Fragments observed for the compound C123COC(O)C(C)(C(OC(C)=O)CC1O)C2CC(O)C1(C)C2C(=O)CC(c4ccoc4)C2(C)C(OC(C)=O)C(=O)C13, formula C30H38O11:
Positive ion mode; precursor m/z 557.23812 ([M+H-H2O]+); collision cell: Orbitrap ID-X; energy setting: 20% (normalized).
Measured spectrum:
mass_to_charge: [557.23730, 497.21539, 479.20447, 455.20593, 437.19580, 419.18521, 409.20108, 401.17532, 391.19055, 377.17407, 373.18039, 325.14401, 297.15018, 279.13751, 261.11237, 251.14299, 243.10123, 163.07481, 121.02789, 95.04878]
y: [470, 189, 198, 142, 1000, 830, 223, 377, 614, 185, 498, 303, 136, 147, 438, 157, 148, 355, 405, 335]
